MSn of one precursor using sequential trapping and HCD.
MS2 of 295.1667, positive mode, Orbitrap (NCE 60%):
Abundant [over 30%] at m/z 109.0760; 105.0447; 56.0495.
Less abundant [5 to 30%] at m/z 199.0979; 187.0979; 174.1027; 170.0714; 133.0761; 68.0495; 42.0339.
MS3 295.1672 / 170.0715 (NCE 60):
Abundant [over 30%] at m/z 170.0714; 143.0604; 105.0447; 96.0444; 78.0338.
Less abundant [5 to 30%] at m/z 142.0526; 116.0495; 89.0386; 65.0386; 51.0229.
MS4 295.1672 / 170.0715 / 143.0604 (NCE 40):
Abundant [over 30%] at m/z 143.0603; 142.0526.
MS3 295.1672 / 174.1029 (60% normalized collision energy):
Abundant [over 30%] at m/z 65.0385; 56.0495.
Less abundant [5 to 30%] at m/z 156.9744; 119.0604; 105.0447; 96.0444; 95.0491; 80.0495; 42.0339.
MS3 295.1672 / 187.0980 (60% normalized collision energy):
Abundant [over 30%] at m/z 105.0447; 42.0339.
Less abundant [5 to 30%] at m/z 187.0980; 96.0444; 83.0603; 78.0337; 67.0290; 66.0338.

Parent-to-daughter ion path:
C16H19N6+, minus C6H11N3 gives C10H8N3+, minus CHN gives C9H7N2+
C16H19N6+, minus C6H8N2 gives C10H11N4+
1. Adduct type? [M+H]+
2. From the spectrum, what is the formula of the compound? C16H18N6
3. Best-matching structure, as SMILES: Cc1cc(Nc2c(C)nn(C)c2C)nc(-c2cccnc2)n1
